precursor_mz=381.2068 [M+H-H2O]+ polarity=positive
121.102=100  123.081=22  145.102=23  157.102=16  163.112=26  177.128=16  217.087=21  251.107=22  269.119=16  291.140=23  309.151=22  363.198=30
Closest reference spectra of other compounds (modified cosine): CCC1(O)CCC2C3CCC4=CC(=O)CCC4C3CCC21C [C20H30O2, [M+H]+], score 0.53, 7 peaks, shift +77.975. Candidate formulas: C17H27F5N4O (-1.0 ppm), C24H30O5 (+1.9 ppm), C16H34N2O7S (+3.6 ppm), C22H27FN4O2 (-4.3 ppm); 35 CHNOPSFCl formulas within 5 ppm. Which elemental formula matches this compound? C24H30O5. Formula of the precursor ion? C24H29O4+. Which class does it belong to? Lipids and lipid-like molecules > Fatty Acyls > Fatty alcohols. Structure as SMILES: CC#CCC(C)C(O)C=CC1C(O)CC2Oc3c(CCCC(=O)O)cccc3C21. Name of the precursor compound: beraprost. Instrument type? Orbitrap ID-X. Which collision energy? NCE 20.
